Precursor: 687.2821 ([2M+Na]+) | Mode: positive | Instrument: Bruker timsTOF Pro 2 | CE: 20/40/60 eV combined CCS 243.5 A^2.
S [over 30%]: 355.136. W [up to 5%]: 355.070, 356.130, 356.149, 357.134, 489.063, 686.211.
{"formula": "C14H19F3N4O2"}
